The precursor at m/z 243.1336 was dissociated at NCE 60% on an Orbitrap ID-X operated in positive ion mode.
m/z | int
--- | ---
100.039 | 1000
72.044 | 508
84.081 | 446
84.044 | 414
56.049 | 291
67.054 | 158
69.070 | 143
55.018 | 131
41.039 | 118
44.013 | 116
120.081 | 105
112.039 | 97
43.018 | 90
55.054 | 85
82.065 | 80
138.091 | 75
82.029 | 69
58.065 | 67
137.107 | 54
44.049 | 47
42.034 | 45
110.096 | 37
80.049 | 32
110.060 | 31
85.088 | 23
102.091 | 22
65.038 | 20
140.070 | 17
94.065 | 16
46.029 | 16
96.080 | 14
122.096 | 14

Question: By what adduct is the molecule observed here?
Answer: [M+H]+
Question: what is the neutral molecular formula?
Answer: C11H18N2O4
Question: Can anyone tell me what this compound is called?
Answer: UNII-73HDP58ZFK
Question: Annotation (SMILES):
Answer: CC(=O)N(O)CCCCCN1C(=O)CCC1=O
